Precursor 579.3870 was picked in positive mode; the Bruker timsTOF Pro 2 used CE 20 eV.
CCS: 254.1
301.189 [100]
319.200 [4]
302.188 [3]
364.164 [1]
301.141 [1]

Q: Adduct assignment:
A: [2M+Na]+
Q: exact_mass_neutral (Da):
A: 278.1994
Q: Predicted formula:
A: C16H26N2O2
Q: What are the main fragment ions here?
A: 301.189 C16H26N2NaO2+
